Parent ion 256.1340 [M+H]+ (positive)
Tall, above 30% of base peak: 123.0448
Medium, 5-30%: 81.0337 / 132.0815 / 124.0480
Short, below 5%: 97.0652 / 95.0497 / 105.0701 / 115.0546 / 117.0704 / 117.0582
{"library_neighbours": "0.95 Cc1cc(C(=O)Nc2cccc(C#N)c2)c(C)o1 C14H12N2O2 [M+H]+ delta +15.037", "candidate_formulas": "C8H19ClFN5O (+2.0 ppm), C16H17NO2 (+3.1 ppm), C10H19F2NO4 (-5.8 ppm), C9H14FN7O (+9.2 ppm); 15 CHNOPSFCl formulas within 10 ppm", "formula": "C16H17NO2", "smiles": "Cc1cc(C(=O)Nc2ccc3c(c2)CCC3)c(C)o1", "instrument": "Bruker timsTOF Pro 2", "collision_energy": "40 eV", "ccs": "163.1"}
